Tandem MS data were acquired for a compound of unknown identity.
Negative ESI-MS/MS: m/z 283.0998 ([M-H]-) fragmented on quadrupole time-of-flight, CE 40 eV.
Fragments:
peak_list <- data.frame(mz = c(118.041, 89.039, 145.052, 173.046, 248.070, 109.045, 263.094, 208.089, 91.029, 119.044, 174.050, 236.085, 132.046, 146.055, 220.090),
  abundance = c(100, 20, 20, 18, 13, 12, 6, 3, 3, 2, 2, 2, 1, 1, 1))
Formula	C15H13FN4O
Smiles	Cc1cccc(C(=O)NCc2nc3cccnc3[nH]2)c1F
